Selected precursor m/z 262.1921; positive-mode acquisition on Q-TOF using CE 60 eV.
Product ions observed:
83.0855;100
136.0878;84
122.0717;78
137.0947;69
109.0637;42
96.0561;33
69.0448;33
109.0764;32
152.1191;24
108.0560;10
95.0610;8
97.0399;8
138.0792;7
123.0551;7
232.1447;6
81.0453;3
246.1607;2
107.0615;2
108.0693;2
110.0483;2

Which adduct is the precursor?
[M+H]+
Composition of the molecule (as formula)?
C15H23N3O
Give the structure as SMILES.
C1CCC(C)(C(=O)Nc2cnc(C(C)(C)C)nc2)C1
